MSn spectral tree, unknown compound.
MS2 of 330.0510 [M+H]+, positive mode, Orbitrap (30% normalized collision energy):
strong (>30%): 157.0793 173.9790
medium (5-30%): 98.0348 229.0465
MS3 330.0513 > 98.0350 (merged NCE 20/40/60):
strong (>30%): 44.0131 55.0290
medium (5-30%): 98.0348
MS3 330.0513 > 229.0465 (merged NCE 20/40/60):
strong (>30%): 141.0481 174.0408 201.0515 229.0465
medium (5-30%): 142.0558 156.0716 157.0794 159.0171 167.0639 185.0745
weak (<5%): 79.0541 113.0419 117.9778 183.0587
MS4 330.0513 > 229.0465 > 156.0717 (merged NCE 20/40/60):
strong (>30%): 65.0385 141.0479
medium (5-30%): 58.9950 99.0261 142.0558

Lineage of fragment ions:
C11H16N5OS3+ -(C2H3N3S)-> C9H13N2OS2+ -(C2HOS)-> C7H12N2S+
What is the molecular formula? C11H15N5OS3
Connectivity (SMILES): CC(C)(C)c1csc(NC(=O)CSc2nnc(N)s2)n1
